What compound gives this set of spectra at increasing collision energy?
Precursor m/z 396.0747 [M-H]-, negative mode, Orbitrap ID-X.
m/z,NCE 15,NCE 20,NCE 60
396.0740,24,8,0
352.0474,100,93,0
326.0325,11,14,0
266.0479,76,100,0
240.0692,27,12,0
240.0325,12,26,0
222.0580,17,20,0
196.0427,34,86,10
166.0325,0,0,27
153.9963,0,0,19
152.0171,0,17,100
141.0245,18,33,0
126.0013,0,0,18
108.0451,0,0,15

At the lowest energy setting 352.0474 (C15H14NO7S-) is the base peak; at the highest, 152.0171 (C7H6NOS-) is.
Question: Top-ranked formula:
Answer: C17H19NO8S
Question: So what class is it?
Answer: Organic acids and derivatives > Carboxylic acids and derivatives > Amino acids, peptides, and analogues
Question: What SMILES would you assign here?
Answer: Cc1oc(=O)oc1COC(=O)C1=C(C2CCCO2)SC2C(C(C)O)C(=O)N12
Question: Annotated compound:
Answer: Faropenem daloxate
